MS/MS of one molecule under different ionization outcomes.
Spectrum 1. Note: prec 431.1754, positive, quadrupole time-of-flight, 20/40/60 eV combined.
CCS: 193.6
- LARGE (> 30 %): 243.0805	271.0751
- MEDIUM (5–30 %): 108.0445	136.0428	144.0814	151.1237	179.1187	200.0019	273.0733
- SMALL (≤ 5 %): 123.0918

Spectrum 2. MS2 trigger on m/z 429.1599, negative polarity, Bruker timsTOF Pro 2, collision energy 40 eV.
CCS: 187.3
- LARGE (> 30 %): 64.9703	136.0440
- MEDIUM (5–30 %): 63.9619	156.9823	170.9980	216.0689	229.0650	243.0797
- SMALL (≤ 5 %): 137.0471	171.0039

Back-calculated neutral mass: 430.1681 from 431.1754 as [M+H]+; 430.1672 from 429.1599 as [M-H]-.
Formula: C21H26N4O4S
Fragments: from the [M-H]- precursor, 243.0797 C10H15N2O3S-, 229.0650 C9H13N2O3S-, 136.0440 C4H10NO2S-, 64.9703 HO2S-, 63.9619 O2S-
Smiles: O=C(Cn1cc(S(=O)(=O)N(CC)CC)ccc1=O)NCCc1c[nH]c2ccccc12
